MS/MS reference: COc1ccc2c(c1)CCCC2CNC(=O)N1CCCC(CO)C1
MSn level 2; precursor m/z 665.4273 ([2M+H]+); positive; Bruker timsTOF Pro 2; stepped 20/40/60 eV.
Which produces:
picco 98.0967: 43 "C6H12N+"; picco 109.0765: 39 "C6H9N2+"; picco 116.1088: 262 "C6H14NO+"; picco 138.1141: 38 "C8H14N2+"; picco 142.0850: 90 "C7H12NO2+"; picco 175.1093: 68; picco 175.1136: 211 "C12H15O+"; picco 176.1123: 62; picco 333.2177: 1000 "C19H29N2O3+"
